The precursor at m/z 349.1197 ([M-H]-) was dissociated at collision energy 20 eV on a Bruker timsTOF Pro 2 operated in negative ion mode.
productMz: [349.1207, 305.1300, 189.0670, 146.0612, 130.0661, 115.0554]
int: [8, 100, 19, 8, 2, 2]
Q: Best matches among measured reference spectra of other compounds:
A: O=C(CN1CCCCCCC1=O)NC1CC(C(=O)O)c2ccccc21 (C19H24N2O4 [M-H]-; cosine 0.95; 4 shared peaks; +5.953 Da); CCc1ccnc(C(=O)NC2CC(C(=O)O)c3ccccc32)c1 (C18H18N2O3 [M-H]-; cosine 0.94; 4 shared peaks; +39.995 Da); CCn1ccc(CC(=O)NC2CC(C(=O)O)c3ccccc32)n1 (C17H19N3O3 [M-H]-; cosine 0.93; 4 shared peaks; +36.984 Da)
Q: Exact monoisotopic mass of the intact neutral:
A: 350.1267
Q: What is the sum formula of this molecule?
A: C20H18N2O4
Q: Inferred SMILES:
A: O=C(CN1Cc2ccccc2C1=O)NC1CC(C(=O)O)c2ccccc21
